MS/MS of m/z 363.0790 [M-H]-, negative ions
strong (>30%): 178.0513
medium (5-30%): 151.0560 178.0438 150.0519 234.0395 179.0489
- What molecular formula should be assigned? C17H14F2N2O5
- Peak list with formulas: 234.0395 C11H8NO5-, 178.0513 C9H8NO3-
- Can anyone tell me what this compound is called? 5-({[1-(2,4-difluorophenyl)-5-oxopyrrolidin-3-yl]formamido}methyl)furan-2-carboxylic acid
- Report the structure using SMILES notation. O=C(O)c1ccc(CNC(=O)C2CC(=O)N(c3ccc(F)cc3F)C2)o1
- Which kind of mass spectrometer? Bruker timsTOF Pro 2
- CE: 20 eV
- Collision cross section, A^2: 191.4
